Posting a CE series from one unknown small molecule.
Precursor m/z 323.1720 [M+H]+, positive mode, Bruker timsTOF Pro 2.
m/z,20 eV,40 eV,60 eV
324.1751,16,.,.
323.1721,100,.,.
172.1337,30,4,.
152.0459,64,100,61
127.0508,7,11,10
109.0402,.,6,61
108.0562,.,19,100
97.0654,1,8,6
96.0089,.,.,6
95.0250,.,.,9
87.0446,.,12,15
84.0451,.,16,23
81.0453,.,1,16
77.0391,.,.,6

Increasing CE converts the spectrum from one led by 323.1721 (C15H23N4O4+) to one led by 108.0562 (C5H6N3+).
1. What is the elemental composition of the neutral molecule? C15H22N4O4
2. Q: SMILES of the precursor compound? COc1nccc(NC(=O)N2CC(C)OC3(CCOCC3)C2)n1
